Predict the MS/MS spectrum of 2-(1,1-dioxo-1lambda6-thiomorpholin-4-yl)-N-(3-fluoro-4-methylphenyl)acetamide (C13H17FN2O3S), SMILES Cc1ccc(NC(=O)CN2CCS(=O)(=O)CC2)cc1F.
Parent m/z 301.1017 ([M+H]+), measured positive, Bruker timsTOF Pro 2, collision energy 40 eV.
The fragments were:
strong (>30%): 148.043 [C5H10NO2S+]
medium (5-30%): 150.039 82.065 [C5H8N+]
weak (<5%): 120.012 [C3H6NO2S+] 104.017 [C3H6NOS+] 83.073 [C5H9N+]
